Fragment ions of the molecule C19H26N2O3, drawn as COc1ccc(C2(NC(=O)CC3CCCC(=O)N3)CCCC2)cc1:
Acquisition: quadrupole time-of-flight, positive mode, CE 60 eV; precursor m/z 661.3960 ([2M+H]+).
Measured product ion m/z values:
mz | 98.0605 | 121.0653 | 140.0713 | 157.0980 | 175.1124
int | 0.06 | 0.14 | 0.05 | 0.13 | 1.00
CCS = 244.4
